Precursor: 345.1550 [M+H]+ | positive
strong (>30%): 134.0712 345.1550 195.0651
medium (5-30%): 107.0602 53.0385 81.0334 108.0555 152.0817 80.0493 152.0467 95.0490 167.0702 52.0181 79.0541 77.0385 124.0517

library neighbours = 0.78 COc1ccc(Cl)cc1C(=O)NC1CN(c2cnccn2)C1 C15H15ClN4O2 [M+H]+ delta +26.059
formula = C17H20N4O4
fragments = 195.0651 C10H11O4+; 134.0712 C7H8N3+; 107.0602 C6H7N2+
rdbe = 10
smiles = COc1cc(C(=O)NC2CN(c3cnccn3)C2)cc(OC)c1OC
instrument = Orbitrap ID-X, MSn scans merged into one pseudo-MS2
collision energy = stepped or merged NCE 20/30/40/60
